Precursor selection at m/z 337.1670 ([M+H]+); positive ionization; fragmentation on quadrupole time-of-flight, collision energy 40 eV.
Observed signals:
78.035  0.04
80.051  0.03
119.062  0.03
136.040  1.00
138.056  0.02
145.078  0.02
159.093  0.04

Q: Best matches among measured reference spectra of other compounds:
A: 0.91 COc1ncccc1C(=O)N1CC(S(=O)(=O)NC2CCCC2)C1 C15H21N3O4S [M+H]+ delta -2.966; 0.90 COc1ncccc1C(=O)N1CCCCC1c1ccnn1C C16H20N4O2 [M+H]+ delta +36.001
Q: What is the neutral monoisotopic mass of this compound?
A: 336.1586
Q: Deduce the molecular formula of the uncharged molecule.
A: C19H20N4O2
Q: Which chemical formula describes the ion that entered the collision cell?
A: C19H21N4O2+
Q: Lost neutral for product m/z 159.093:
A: C9H10N2O2
Q: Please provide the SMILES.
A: COc1ncccc1C(=O)N1CCC(c2c[nH]c3ncccc23)CC1
